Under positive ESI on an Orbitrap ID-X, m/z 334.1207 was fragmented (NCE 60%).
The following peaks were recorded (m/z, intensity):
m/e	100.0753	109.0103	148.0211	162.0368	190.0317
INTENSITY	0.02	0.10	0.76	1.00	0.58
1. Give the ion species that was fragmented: [M+H]+
2. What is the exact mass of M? 333.1147
3. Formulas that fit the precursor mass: C19H15F4N (-1.9 ppm), C8H18ClF2N7O3 (+2.0 ppm), C16H16FN3O4 (+2.8 ppm), C13H21Cl2N5O (+3.3 ppm), C16H19N3O3S (-3.9 ppm); 32 CHNOPSFCl formulas within 5 ppm
4. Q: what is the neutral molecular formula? C16H19N3O3S
5. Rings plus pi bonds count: 9
6. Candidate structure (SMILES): NC(=O)C1(O)CCN(C(=O)CCc2nc3ccccc3s2)CC1
